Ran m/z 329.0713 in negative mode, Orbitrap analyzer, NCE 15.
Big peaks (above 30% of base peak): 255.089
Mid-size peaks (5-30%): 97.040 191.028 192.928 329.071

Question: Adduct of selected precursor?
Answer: [M-H]-
Question: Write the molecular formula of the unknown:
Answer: C15H14N4O3S
Question: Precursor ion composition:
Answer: C15H13N4O3S-
Question: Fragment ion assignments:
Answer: 191.028 C9H7N2OS-, 97.040 C4H5N2O-
Question: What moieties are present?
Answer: amide, thioether, benzene ring
Question: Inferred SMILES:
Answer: c1ccc(C)c(-c2nnc(SCC(=O)Nc3cc(C)on3)o2)c1
